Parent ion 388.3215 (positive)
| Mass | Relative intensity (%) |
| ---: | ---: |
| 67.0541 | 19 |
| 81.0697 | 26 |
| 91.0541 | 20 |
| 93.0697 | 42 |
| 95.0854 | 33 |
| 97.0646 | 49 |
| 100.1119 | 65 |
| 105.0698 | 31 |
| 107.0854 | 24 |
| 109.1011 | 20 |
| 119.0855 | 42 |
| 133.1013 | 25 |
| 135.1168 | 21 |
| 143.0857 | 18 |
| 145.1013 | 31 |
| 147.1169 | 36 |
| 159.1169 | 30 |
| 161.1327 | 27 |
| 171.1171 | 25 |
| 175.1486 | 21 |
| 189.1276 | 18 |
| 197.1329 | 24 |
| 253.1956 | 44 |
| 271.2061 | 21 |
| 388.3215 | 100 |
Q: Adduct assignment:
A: [M+H]+
Q: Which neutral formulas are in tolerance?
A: C18H41N7S (-0.5 ppm), C25H41NO2 (+1.3 ppm), C22H42FNO3 (-1.7 ppm), C20H42ClN5 (+3.5 ppm)
Q: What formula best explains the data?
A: C25H41NO2
Q: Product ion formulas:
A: 253.1956 C19H25+; 119.0855 C9H11+; 100.1119 C6H14N+; 97.0646 C6H9O+; 93.0697 C7H9+
Q: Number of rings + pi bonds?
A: 6
Q: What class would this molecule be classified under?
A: Lipids and lipid-like molecules > Steroids and steroid derivatives > Androstane steroids
Q: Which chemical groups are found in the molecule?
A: ketone; tertiary amine; steroid-type tetracycle
Q: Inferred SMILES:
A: C1CC(OCCN(CC)CC)CC2=CCC3C4CCC(=O)C4(C)CCC3C12C
Q: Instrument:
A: Orbitrap ID-X
Q: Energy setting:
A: stepped or merged NCE 20/45/60
